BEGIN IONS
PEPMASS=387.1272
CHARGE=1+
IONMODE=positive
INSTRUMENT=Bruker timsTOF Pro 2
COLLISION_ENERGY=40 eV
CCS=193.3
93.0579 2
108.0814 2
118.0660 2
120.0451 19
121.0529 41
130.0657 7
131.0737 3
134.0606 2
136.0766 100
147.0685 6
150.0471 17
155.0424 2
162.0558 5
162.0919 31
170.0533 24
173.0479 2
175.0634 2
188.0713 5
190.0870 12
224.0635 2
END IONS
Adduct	[M+H]+
Formula	C19H16F2N4O3
Smiles	COc1ccccc1N1CC(c2nc(-c3ccc(C(F)F)nc3)no2)CC1=O
Name	4-{3-[6-(difluoromethyl)pyridin-3-yl]-1,2,4-oxadiazol-5-yl}-1-(2-methoxyphenyl)pyrrolidin-2-one
